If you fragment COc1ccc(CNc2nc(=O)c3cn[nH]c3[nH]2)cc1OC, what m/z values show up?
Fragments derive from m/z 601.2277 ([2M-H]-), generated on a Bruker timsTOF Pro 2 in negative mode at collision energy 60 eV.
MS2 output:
# MAJOR, >30%
270.064
# MODERATE, 5-30%
149.035 191.083 284.080
